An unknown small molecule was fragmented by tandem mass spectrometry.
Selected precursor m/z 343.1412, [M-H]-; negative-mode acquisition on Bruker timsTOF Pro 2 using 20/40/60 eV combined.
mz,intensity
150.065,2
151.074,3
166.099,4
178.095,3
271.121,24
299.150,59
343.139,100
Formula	C17H20N4O4
Groups	carboxylic acid, amide, benzene ring, piperidine
Smiles	C1CN(C(=O)c2ccc(C(=O)O)cc2)CCC1c1n[nH]c(=O)n1CC
